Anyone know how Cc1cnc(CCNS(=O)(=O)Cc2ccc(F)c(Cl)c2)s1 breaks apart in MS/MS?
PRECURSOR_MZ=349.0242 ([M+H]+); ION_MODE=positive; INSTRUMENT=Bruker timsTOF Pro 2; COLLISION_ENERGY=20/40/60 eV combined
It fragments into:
143.007 / 100%; 349.025 / 21% (C13H15ClFN2O2S2+); 114.038 / 14%; 107.030 / 6% (C7H4F+); 256.037 / 5%; 285.063 / 5%; 108.038 / 3% (C7H5F+); 116.991 / 2%
Ion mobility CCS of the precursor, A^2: 173.4
